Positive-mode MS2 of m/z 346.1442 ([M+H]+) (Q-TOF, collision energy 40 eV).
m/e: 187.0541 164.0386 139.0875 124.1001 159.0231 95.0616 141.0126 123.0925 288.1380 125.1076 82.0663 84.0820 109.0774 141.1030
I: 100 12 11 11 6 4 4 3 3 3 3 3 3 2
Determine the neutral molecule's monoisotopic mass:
345.1358
Formula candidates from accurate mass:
C12H17F2N7O3 (+2.4 ppm), C9H22Cl2FN9 (+2.9 ppm), C14H23N3O5S (+3.1 ppm); 62 CHNOPSFCl formulas within 10 ppm
What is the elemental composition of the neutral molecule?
C14H23N3O5S
Diagnostic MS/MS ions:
84.0820 = tetrahydropyridinium (piperidine type)
Report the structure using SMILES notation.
C1CC(OCC(=O)O)CCN1S(=O)(=O)c1c(C)nn(CC)c1C
Identify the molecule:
2-({1-[(1-ethyl-3,5-dimethyl-1H-pyrazol-4-yl)sulfonyl]piperidin-4-yl}oxy)acetic acid
